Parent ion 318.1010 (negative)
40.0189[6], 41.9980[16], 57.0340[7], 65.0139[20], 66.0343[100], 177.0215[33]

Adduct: [M-H]-
Candidate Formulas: C8H22ClN5O4S (+0.5 ppm), C14H14FN5O3 (+0.7 ppm), C15H18N3O3P (-0.9 ppm), C16H18ClN3O2 (-1.5 ppm); 25 CHNOPSFCl formulas within 5 ppm
Formula: C16H18ClN3O2
Groups: amide; benzene ring; pyrazole; aryl chloride
Smiles: CC1COCCN(C(=O)c2cc(-c3ccccc3Cl)n[nH]2)C1
Instrument: Orbitrap ID-X
Collision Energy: NCE 60
